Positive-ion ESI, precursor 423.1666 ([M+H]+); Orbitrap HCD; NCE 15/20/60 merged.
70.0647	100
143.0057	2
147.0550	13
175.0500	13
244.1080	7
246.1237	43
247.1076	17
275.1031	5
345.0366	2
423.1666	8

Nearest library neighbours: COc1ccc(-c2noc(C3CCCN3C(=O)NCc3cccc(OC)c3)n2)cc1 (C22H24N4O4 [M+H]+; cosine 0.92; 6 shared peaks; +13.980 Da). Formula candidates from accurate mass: C16H27ClF4N2O4 (-0.5 ppm), C22H22N4O5 (+0.7 ppm), C15H19FN10O4 (+4.4 ppm); 94 CHNOPSFCl formulas within 5 ppm. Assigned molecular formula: C22H22N4O5. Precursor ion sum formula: C22H23N4O5+. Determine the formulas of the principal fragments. 247.1076 C13H15N2O3+; 246.1237 C13H16N3O2+; 244.1080 C13H14N3O2+; 175.0500 C9H7N2O2+; 147.0550 C8H7N2O+; 70.0647 C4H8N+. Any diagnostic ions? 70.0647 = pyrrolinium (proline/pyrrolidine immonium). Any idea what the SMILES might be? COc1ccc(-c2noc(C3CCCN3C(=O)Nc3ccc4c(c3)OCCO4)n2)cc1.
